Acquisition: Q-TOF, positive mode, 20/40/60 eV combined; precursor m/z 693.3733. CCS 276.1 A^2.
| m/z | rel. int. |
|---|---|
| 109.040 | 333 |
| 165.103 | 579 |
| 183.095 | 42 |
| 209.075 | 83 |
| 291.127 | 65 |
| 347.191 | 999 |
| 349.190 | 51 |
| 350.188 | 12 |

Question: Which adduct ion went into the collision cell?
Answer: [2M+H]+
Question: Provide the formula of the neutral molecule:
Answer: C18H26N4OS
Question: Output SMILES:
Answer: Cc1cnc(C2CCN(C(=O)c3cn(C(C)(C)C)nc3C)CC2)s1
Question: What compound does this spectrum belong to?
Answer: 1-(1-tert-butyl-3-methyl-1H-pyrazole-4-carbonyl)-4-(5-methyl-1,3-thiazol-2-yl)piperidine
